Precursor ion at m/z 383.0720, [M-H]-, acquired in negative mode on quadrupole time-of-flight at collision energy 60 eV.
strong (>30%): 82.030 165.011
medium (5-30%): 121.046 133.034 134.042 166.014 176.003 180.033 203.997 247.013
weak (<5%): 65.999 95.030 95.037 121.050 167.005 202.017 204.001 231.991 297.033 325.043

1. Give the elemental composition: C19H14ClFN4O2
2. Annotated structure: Cc1onc(-c2ccc(F)cc2)c1C(=O)Nc1nc2cc(Cl)ccc2n1C
